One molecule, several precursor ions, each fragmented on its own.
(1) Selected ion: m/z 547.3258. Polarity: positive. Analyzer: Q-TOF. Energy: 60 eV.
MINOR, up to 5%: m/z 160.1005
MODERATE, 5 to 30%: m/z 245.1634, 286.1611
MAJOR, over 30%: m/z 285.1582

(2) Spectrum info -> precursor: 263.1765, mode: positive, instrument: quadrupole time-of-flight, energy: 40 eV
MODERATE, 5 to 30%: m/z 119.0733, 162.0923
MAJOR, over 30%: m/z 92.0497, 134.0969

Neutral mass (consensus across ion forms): 262.1683 from 547.3258 as [2M+Na]+; 262.1692 from 263.1765 as [M+H]+
What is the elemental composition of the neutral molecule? C15H22N2O2
Which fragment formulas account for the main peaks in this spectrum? from the [2M+Na]+ precursor, 285.1582 C15H22N2NaO2+; 245.1634 C13H22N2NaO+; 160.1005 C10H12N2+
Best-matching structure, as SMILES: CC(C)Nc1cccc(C(=O)N(CCO)C2CC2)c1
Record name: N-cyclopropyl-N-(2-hydroxyethyl)-3-[(propan-2-yl)amino]benzamide
